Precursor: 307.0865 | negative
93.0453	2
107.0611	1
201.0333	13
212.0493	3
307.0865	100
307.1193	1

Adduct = [M-H]-
Candidate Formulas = C11H18FN2O5P (+0.1 ppm), C14H9FN8 (+1.2 ppm), C13H16N4O3S (-1.7 ppm), C13H13F5N2O (-3.3 ppm); 26 CHNOPSFCl formulas within 5 ppm
Formula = C13H16N4O3S
Precursor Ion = C13H15N4O3S-
Fragments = 201.0333 C7H9N2O3S-
Groups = sulfonamide; pyridine
Smiles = Cc1noc(C)c1S(=O)(=O)NC1CN(c2ccccn2)C1
Instrument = Orbitrap ID-X
Collision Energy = 20% (normalized)
